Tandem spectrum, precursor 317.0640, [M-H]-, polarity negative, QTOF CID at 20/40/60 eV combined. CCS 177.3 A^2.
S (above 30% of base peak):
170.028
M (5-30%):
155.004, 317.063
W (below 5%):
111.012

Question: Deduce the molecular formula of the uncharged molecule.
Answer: C12H18N2O4S2
Question: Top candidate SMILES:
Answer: COC(=O)c1nc(CCNS(=O)(=O)C2(C)CC2)sc1C
